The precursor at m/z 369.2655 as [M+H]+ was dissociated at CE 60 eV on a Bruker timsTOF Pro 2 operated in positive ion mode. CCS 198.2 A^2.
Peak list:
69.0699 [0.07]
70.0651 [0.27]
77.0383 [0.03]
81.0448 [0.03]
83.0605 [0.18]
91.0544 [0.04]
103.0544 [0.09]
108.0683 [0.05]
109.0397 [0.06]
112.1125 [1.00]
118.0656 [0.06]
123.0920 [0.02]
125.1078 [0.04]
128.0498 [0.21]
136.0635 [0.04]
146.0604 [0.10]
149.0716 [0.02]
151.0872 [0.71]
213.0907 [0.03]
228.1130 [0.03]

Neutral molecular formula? C22H32N4O. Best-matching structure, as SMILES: C(=O)(Nc1cccc(CCN2CCC(C)CC2)c1)c1cc(C(C)C)nn1C. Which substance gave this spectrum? 1-methyl-N-{3-[2-(4-methylpiperidin-1-yl)ethyl]phenyl}-3-(propan-2-yl)-1H-pyrazole-5-carboxamide.
